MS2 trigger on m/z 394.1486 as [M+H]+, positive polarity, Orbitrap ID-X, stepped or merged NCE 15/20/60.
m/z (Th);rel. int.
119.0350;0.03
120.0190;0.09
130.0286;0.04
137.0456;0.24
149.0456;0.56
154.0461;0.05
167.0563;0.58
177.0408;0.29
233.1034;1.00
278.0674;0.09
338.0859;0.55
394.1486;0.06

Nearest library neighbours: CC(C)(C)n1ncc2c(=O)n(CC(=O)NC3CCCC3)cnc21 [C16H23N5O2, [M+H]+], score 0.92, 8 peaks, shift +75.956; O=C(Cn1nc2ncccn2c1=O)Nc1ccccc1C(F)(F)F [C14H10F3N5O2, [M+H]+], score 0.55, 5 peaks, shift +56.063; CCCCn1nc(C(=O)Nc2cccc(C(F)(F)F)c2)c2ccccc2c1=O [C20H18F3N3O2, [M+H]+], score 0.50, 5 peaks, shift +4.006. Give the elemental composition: C18H18F3N5O2. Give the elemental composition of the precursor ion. C18H19F3N5O2+. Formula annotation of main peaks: 338.0859 C14H11F3N5O2+; 233.1034 C11H13N4O2+; 177.0408 C7H5N4O2+; 149.0456 C6H5N4O+; 137.0456 C5H5N4O+. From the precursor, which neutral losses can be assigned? C4H8 (butene) to 338.0859. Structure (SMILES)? CC(C)(C)n1ncc2c(=O)n(CC(=O)Nc3ccccc3C(F)(F)F)cnc21.
